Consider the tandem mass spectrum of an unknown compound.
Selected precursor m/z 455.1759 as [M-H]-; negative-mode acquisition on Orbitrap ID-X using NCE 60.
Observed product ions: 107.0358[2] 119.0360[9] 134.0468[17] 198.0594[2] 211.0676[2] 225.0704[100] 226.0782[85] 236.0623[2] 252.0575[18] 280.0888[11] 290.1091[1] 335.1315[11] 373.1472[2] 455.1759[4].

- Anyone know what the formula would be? C24H21FN8O
- Structure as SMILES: N(C(=O)C1CCN(c2ccc3nncn3n2)CC1)c1ccc2nc(-c3cccc(F)c3)[nH]c2c1
